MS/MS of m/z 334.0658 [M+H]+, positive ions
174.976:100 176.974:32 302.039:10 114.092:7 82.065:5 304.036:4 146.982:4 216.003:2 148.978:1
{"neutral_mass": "333.0579", "formula": "C14H14ClF2NO4", "fragments": "302.039 C13H11ClF2NO3+; 174.976 C7H2ClF2O+; 146.982 C6H2ClF2+; 114.092 C6H12NO+; 82.065 C5H8N+", "smiles": "c1(Cl)c(F)ccc(C(=O)N2CCCC2(COC)C(=O)O)c1F", "instrument": "Bruker timsTOF Pro 2", "collision_energy": "40 eV", "ccs": "165.9"}
